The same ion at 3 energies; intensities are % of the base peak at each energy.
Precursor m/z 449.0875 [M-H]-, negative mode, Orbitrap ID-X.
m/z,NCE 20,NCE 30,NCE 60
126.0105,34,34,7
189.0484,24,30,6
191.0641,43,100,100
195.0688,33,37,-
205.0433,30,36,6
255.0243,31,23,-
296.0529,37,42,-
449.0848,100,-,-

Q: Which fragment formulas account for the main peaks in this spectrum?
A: 296.0529 C12H14N3O2S2-, 195.0688 C10H12ClN2-, 191.0641 C10H11N2S-
Q: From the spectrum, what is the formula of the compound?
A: C20H23ClN4O2S2
Q: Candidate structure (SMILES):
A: Cc1cc(-c2c(C)sc(C)c2S(=O)(=O)N2CCN(c3cccc(Cl)c3)CC2)n[nH]1
Q: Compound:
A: 1-(3-CHLOROPHENYL)-4-{[2,5-DIMETHYL-4-(3-METHYL-1H-PYRAZOL-5-YL)THIOPHEN-3-YL]SULFONYL}PIPERAZINE
